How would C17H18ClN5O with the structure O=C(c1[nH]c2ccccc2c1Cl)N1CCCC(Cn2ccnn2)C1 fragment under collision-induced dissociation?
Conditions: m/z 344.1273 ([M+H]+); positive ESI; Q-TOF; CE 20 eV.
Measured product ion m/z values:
peaks = [(96.0814, 2), (98.0972, 12), (164.0263, 6), (167.1296, 51), (178.0057, 100), (193.1088, 97), (221.0478, 2), (275.0950, 81), (316.1211, 3), (344.1279, 32)]
